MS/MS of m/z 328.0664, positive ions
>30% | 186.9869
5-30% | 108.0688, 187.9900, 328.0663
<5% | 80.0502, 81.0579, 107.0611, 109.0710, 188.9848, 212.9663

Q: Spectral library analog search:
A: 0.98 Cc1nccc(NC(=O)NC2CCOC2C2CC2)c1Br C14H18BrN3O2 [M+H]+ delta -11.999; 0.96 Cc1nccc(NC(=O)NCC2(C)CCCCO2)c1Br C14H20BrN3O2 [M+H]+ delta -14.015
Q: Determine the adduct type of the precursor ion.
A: [M+H]+
Q: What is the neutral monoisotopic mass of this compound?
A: 327.0582
Q: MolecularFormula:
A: C13H18BrN3O2
Q: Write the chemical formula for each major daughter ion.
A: 186.9869 C6H8BrN2+; 108.0688 C6H8N2+
Q: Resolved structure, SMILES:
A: c1(C)nccc(NC(=O)NC2(COC)CCC2)c1Br
Q: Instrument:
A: Bruker timsTOF Pro 2
Q: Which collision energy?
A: 20/40/60 eV combined
Q: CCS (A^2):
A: 164.4
